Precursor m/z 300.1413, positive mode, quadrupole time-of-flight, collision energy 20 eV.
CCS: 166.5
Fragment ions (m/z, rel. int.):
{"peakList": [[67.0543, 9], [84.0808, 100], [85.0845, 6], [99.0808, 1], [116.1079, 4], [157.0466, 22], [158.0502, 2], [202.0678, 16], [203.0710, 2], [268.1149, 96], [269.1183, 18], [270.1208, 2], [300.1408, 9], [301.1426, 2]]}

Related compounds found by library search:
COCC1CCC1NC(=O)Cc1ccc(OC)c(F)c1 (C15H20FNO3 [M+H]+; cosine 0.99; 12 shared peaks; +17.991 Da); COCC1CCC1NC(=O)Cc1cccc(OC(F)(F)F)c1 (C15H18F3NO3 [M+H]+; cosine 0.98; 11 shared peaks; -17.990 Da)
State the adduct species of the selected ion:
[M+H]+
What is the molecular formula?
C15H19F2NO3
Assigned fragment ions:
268.1149 C14H16F2NO2+, 202.0678 C9H10F2NO2+, 157.0466 C8H7F2O+, 84.0808 C5H10N+, 67.0543 C5H7+
NEUTRAL_LOSSES:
CH4O (methanol) to 268.1149
DBE:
6
SMILES:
c1cc(CC(=O)NC2CCC2COC)ccc1OC(F)F
